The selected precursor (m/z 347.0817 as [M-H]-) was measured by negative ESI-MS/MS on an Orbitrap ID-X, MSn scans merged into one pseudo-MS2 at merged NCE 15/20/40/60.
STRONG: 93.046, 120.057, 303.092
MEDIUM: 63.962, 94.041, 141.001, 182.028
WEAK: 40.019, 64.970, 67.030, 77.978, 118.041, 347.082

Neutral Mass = 348.0892
Neutral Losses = CO2 (carbon dioxide) to 303.092
Formula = C15H16N4O4S
Groups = carboxylic acid, sulfonamide, benzene ring, piperazine
Smiles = N1(c2cnccn2)CCN(S(=O)(=O)c2ccccc2C(=O)O)CC1
